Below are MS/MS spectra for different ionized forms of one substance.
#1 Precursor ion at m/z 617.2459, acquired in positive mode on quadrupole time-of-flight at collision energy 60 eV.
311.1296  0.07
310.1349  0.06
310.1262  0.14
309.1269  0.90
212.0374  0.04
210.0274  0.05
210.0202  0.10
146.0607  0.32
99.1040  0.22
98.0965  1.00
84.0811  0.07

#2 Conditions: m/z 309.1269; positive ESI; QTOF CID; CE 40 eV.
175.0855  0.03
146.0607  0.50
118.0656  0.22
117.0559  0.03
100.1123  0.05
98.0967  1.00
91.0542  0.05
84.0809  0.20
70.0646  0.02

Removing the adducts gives 308.1193 from 617.2459 as [2M+H]+, 308.1196 from 309.1269 as [M+H]+.
Proposed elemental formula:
C15H20N2O3S
Which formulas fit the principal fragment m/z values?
from the [2M+H]+ precursor, 309.1269 C15H21N2O3S+; 146.0607 C9H8NO+; 99.1040 C6H13N+; 98.0965 C6H12N+; 84.0811 C5H10N+
Structure, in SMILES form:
CC1CCN(S(=O)(=O)c2ccc3c(c2)C(=O)NCC3)CC1
